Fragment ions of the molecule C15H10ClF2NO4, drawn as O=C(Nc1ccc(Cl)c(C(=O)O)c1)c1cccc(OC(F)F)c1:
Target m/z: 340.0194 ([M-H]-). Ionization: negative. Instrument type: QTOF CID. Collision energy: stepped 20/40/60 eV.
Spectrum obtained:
strong (>30%): 260.0526 [C14H8F2NO2-]
medium (5-30%): 340.0185 [C15H9ClF2NO4-] 116.0134 [C7H2NO-] 210.0383
weak (<5%): 246.0323 [C13H9ClNO2-] 240.0448 [C14H7FNO2-]
